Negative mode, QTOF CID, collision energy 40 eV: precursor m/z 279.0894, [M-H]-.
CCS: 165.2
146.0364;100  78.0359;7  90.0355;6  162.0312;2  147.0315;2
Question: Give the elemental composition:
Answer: C15H12N4O2
Question: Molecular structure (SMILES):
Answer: Cc1ccc(-c2nonc2NC(=O)c2cccnc2)cc1
